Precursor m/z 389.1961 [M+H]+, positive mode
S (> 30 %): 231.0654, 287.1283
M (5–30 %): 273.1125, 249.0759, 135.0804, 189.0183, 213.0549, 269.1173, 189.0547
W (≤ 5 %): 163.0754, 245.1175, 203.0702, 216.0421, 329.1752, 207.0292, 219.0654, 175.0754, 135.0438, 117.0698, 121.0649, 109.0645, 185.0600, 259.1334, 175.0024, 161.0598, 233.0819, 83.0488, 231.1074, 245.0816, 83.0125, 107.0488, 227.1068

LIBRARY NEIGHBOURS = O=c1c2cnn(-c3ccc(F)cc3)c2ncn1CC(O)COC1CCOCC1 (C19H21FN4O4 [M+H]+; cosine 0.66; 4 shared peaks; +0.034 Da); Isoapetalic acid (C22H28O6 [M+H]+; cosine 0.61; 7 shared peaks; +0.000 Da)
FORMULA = C22H28O6
GROUPS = carboxylic acid; ketone; phenol; benzene ring
SMILES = CCCC(CC(=O)O)c1c(O)c2c(c3c1OC(C)(C)C=C3)OC(C)C(C)C2=O
NAME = Calolongic acid
INSTRUMENT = Orbitrap ID-X
COLLISION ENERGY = NCE 60%
